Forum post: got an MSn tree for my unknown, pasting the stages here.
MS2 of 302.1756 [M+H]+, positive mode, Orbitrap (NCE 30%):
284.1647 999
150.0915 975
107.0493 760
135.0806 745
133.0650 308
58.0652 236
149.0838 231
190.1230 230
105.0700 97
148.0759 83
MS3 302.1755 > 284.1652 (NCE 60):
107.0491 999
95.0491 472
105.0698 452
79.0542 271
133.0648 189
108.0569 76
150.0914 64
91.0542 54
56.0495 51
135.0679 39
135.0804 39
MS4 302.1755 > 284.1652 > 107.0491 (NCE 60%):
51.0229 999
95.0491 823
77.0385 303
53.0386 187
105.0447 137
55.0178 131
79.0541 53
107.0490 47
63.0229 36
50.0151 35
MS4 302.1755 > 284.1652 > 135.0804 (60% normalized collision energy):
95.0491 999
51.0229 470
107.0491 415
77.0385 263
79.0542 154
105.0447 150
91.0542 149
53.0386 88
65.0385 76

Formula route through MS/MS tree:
C18H24NO3+ -(H2O)-> C18H22NO2+ -(C11H15NO)-> C7H7O+
C18H24NO3+ -(H2O)-> C18H22NO2+ -(C9H11NO)-> C9H11O+
Write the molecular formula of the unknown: C18H23NO3. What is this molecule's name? isoxsuprine. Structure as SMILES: CC(COc1ccccc1)NC(C)C(O)c1ccc(O)cc1.
